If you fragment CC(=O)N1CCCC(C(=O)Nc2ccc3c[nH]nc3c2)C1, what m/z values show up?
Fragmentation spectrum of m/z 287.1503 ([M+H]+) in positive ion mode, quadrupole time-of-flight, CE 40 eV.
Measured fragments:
above 30% of base peak: m/z 84.0811 [C5H10N+] 112.0761 [C6H10NO+]
5-30%: m/z 126.0919 [C7H12NO+] 134.0718 [C7H8N3+] 227.1298 [C13H15N4+]
below 5%: m/z 69.0703 [C5H9+]
Collision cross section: 170.7
